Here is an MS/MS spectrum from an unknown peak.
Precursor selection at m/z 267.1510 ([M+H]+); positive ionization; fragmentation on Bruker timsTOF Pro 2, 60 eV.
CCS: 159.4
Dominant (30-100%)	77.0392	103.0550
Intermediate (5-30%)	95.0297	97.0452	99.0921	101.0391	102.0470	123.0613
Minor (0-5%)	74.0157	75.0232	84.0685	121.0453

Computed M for [M+H]+: 267.1510 - 1.0073 = 266.1437
Against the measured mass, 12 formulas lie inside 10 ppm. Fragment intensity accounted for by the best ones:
C11H20F2N2O3 -1.8 ppm, 88%
C14H19FN2O2 +2.5 ppm, 100%
C14H22N2OS -5.9 ppm, 83%
C17H18N2O +6.8 ppm, 83%
C7H16F2N8O +8.3 ppm, 96%
Selected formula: C14H19FN2O2 (error +2.5 ppm, RDBE 6).
Assigned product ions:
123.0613 C8H8F+, loss of C6H12N2O2
121.0453 C8H6F+, loss of C6H14N2O2
101.0391 C8H5+, loss of C6H15FN2O2
99.0921 C5H11N2+, loss of C9H9FO2
97.0452 C6H6F+, loss of C8H14N2O2
95.0297 C6H4F+, loss of C8H16N2O2
Answer: C14H19FN2O2, C(C)(c1ccc(F)cc1)N1CCN(CC(=O)O)CC1
